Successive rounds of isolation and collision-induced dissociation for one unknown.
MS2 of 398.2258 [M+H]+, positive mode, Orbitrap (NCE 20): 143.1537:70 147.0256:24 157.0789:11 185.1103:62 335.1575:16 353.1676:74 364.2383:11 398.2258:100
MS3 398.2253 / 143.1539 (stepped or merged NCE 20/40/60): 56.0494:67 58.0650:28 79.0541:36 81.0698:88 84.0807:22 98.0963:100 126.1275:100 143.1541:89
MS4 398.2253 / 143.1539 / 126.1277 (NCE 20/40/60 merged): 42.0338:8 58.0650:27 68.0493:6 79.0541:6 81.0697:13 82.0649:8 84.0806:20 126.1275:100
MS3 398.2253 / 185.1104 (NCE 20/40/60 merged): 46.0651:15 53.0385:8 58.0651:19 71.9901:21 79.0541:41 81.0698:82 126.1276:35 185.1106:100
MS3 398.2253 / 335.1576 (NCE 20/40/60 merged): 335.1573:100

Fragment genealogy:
C23H32N3OS+, minus C15H13NOS gives C8H19N2+, minus H3N gives C8H16N+
C23H32N3OS+, minus C14H15NO gives C9H17N2S+
C23H32N3OS+, minus C2H9NO gives C21H23N2S+
1. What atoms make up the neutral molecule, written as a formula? C23H31N3OS
2. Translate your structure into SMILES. C1CCCC(N(C)C)C1NC(=S)NC(c1ccccc1)C(O)c1ccccc1
